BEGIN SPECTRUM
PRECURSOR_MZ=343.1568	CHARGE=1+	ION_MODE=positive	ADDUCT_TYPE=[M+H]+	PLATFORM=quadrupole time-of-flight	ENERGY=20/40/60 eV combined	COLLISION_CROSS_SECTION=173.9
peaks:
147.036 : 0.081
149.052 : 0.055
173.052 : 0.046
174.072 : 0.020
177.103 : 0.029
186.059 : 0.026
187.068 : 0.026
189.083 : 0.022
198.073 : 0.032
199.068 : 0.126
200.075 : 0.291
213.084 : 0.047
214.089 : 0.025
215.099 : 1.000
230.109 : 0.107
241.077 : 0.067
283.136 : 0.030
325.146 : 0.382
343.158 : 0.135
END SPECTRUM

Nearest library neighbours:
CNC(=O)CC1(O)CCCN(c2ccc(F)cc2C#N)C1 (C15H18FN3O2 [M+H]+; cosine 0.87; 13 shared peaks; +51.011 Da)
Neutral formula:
C18H19FN4O2
What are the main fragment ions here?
325.146 C18H18FN4O+; 230.109 C13H13FN3+; 215.099 C13H12FN2+; 200.075 C12H9FN2+; 199.068 C12H8FN2+
Identify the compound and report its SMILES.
N#Cc1c(F)cccc1N1CCCC(O)(Cc2nc(C3CC3)no2)C1
